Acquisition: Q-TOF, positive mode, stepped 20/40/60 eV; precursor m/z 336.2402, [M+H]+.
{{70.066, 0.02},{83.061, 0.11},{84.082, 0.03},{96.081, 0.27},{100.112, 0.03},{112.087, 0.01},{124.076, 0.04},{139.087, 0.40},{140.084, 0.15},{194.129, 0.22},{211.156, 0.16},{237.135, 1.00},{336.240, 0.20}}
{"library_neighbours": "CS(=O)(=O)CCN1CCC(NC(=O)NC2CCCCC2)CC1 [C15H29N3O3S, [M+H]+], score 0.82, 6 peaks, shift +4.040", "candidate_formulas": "C17H29N5O2 (+2.4 ppm), C15H34N3O3P (-2.6 ppm), C16H34ClN3O2 (-3.1 ppm), C17H37NOS2 (+3.8 ppm), C15H28F3N5 (+9.7 ppm); 11 CHNOPSFCl formulas within 10 ppm", "formula": "C17H29N5O2", "fragments": "237.135 C11H17N4O2+, 211.156 C10H19N4O+, 194.129 C10H16N3O+, 140.084 C6H10N3O+, 139.087 C7H11N2O+, 124.076 C7H10NO+, 96.081 C6H10N+, 83.061 C4H7N2+", "diagnostic_ions": "84.082 = tetrahydropyridinium (piperidine type)", "smiles": "N#CCCNC(=O)CN1CCC(NC(=O)NC2CCCCC2)CC1"}
